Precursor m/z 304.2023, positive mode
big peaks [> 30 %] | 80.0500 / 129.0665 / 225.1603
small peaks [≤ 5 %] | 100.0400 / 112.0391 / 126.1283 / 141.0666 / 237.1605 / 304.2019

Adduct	[M+H]+
Neutral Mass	303.1947
Candidate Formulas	C17H25N3O2 (+1.1 ppm), C12H25F4N3O (+5.4 ppm), C15H24F3N3 (+9.2 ppm), C14H29N3O2S (-10.0 ppm); 11 CHNOPSFCl formulas within 10 ppm
Formula	C17H25N3O2
Rdbe	7
Smiles	O=C(NCc1ccc[nH]1)C1CC(=O)N(C2CCCCCC2)C1
Name	1-cycloheptyl-5-oxo-N-[(1H-pyrrol-2-yl)methyl]pyrrolidine-3-carboxamide
Instrument	Bruker timsTOF Pro 2
Collision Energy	20 eV
Ccs	176.0
